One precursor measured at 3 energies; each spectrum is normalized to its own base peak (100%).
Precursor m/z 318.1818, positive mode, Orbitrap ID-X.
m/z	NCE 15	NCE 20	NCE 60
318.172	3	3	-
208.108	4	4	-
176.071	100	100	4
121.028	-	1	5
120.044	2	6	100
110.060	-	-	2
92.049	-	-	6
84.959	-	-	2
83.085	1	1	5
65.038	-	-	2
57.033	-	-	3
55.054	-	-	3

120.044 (C7H6NO+) becomes the base peak at high energy, while 176.071 (C10H10NO2+) holds that role at low energy.
{"adduct": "[M+H]+", "fragments": "176.071 C10H10NO2+; 120.044 C7H6NO+", "formula": "C17H23N3O3", "smiles": "CCC(=O)Nc1ccc(C(=O)NNC(=O)C2CCCCC2)cc1"}
